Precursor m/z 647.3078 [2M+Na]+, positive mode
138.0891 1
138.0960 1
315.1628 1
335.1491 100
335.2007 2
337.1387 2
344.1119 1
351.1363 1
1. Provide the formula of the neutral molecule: C17H20N4O2
2. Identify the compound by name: 2-(hydroxymethyl)-3-methyl-N-(2-phenylpyrimidin-5-yl)pyrrolidine-1-carboxamide
3. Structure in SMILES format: CC1CCN(C(=O)Nc2cnc(-c3ccccc3)nc2)C1CO
4. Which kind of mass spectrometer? Bruker timsTOF Pro 2
5. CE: 40 eV
6. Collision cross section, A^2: 241.4
